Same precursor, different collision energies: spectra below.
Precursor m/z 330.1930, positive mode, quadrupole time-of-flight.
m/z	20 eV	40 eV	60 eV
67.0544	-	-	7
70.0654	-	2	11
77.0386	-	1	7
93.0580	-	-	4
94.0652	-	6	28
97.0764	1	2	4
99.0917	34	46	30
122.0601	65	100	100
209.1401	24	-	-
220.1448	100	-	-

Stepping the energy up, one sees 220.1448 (C12H18N3O+) lose its lead to 122.0601 (C7H8NO+).
{"adduct": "[M+H]+", "formula": "C17H23N5O2", "smiles": "o1nc(C2CC2)nc1C1CN(C(=O)c2[nH]c(C)cc2C)CCN1C"}
